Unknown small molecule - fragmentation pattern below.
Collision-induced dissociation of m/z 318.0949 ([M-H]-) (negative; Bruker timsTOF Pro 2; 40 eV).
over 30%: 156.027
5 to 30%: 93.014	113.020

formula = C17H15F2NO3
rdbe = 10
groups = carboxylic acid; amide; benzene ring; aryl fluoride
smiles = CC(CNC(=O)c1cc(F)cc(F)c1)(C(=O)O)c1ccccc1
name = 3-[(3,5-difluorophenyl)formamido]-2-methyl-2-phenylpropanoic acid
